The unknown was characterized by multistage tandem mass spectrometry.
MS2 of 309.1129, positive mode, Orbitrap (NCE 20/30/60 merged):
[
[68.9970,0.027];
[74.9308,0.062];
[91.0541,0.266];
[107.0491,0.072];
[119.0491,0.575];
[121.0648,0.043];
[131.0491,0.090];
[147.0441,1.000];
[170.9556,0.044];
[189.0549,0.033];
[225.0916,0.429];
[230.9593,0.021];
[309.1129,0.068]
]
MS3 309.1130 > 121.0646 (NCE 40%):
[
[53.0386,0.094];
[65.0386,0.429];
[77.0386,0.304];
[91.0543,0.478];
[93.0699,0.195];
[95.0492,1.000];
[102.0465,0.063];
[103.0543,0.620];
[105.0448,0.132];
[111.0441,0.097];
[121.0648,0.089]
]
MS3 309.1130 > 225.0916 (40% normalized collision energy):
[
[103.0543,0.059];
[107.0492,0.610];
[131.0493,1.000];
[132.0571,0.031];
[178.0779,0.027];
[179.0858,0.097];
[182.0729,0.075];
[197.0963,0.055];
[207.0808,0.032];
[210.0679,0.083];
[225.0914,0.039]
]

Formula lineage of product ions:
C19H17O4+ -(C11H8O3)-> C8H9O+
1. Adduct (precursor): [M+H]+
2. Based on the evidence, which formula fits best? C19H16O4
3. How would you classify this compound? Phenylpropanoids and polyketides > Diarylheptanoids > Linear diarylheptanoids
4. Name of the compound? Bisdemethoxycurcumin
5. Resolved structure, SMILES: c1(O)ccc(C=CC(=O)CC(=O)C=Cc2ccc(O)cc2)cc1
6. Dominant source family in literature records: Zingiberaceae
